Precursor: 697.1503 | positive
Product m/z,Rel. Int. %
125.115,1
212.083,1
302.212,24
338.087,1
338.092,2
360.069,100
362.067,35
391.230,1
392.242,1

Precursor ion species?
[2M+Na]+
Proposed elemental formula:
C16H14ClF2N3O
Which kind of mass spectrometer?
Bruker timsTOF Pro 2
Energy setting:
stepped 20/40/60 eV
Collision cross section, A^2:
264.9
